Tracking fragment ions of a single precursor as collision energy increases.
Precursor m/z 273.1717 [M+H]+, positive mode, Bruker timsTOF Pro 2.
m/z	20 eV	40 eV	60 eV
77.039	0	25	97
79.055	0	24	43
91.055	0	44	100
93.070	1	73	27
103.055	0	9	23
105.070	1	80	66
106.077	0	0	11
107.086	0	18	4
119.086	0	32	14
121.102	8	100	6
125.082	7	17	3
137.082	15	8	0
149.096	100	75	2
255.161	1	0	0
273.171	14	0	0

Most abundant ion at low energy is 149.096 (C10H13O+); at high energy it is 91.055 (C7H7+).
Fragments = 149.096 C10H13O+, 137.082 C6H9N4+, 125.082 C5H9N4+, 121.102 C9H13+, 119.086 C9H11+, 107.086 C8H11+, 105.070 C8H9+, 103.055 C8H7+
Formula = C15H20N4O
Smiles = Cc1cc(CO)cc(C)c1CNc1nnc(C)c(C)n1
